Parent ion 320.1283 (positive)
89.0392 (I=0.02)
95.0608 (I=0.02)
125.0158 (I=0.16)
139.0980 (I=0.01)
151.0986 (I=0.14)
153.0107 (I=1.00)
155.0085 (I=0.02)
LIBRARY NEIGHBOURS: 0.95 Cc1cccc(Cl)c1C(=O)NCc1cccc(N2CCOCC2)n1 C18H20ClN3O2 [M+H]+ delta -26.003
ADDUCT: [M+H]+
FORMULA: C15H18ClN5O
GROUPS: amide, benzene ring, pyrrolidine, aryl chloride
SMILES: Cc1ccc(C(=O)N2CCCC2c2nc(N)n(C)n2)c(Cl)c1
INSTRUMENT: Bruker timsTOF Pro 2
COLLISION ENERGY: 40 eV
CCS: 175.5
